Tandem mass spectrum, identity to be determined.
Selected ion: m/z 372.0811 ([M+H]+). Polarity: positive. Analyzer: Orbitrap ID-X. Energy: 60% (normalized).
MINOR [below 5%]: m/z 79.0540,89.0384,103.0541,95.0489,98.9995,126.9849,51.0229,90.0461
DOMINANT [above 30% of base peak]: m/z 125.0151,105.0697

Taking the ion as [M+H]+, the neutral mass is 372.0811 - 1.0073 = 371.0738 Da.
Accurate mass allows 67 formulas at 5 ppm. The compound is C20H18ClNO2S (-2.3 ppm, 12 rings plus double bonds).
Product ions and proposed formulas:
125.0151 C7H6Cl+, loss of C13H13NO2S; chlorobenzyl
105.0697 C8H9+, loss of C12H10ClNO2S
89.0384 C7H5+, loss of C13H14ClNO2S
79.0540 C6H7+, loss of C14H12ClNO2S
Substructure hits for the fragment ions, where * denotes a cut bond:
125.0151 *Cc1ccc(Cl)cc1
105.0697 *C(C)c1ccccc1
79.0540 *c1ccccc1
In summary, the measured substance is CC(NC(=O)c1sccc1OCc1ccc(Cl)cc1)c1ccccc1, of composition C20H18ClNO2S.
